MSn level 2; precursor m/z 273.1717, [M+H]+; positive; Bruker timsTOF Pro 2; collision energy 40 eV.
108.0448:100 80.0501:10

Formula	C15H20N4O
Precursor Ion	C15H21N4O+
Fragments	108.0448 C6H6NO+, 80.0501 C5H6N+
Rdbe	8
Smiles	Cn1cccc1C(=O)Nc1cc(C2CCCCC2)[nH]n1
Name	N-(5-cyclohexyl-1H-pyrazol-3-yl)-1-methyl-1H-pyrrole-2-carboxamide
